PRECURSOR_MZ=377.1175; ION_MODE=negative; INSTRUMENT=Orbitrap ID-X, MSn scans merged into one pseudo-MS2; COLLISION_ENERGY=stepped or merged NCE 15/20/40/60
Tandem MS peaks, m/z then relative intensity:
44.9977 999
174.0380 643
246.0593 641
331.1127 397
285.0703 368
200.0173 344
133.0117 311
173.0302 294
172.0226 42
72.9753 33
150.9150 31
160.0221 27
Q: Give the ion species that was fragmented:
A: [M+HCOO]-
Q: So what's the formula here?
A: C17H20N2O3S
Q: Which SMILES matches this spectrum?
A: c1(-c2ccccc2)cc(NC(=O)NCCC)c(C(=O)OCC)s1
